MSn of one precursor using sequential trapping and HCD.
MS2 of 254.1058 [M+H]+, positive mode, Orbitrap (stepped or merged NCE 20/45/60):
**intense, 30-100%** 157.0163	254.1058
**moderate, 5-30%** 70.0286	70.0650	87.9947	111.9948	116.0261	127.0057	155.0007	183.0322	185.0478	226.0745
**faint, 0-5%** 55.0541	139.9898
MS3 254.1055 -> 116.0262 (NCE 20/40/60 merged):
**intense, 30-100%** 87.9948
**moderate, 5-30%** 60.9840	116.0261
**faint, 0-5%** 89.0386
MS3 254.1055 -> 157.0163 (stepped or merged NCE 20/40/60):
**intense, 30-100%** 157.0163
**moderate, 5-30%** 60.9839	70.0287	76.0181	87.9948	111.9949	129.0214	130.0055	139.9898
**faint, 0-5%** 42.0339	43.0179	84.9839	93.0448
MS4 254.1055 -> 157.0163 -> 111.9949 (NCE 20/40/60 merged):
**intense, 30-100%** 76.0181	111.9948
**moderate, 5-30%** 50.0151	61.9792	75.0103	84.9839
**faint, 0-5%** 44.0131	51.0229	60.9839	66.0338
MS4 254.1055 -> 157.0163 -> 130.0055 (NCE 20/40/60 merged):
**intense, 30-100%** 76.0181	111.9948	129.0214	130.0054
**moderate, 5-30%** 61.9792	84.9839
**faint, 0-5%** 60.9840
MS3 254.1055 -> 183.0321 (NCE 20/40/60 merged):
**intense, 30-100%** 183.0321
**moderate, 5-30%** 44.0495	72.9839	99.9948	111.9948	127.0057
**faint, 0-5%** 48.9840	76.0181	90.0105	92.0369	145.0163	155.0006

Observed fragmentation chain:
C12H17ClN3O+ -(C6H11N)-> C6H6ClN2O+ -(CH3NO)-> C5H3ClN+
C12H17ClN3O+ -(C6H11N)-> C6H6ClN2O+ -(CHN)-> C5H5ClNO+
C12H17ClN3O+ -(C4H9N)-> C8H8ClN2O+
formula: C12H16ClN3O
smiles: CCNc1ncc(C(=O)N2CCCC2)cc1Cl
